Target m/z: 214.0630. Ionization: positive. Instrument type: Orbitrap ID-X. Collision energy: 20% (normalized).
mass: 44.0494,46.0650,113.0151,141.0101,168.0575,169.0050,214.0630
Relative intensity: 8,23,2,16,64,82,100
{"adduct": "[M+H]+", "formula": "C10H12ClNO2", "smiles": "CN(C)C(C(=O)O)c1ccccc1Cl"}
